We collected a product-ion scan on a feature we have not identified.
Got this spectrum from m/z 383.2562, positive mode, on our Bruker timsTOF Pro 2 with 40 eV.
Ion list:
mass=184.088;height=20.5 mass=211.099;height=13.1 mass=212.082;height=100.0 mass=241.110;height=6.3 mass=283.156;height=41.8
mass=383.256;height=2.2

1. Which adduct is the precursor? [M+H]+
2. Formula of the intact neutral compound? C21H30N6O
3. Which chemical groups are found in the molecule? amide; tertiary amine; aniline nitrogen; benzene ring; piperazine
4. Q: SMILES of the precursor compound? Cc1ccc(Nc2cccc(C(=O)NCC(C)CN3CCN(C)CC3)c2)nn1
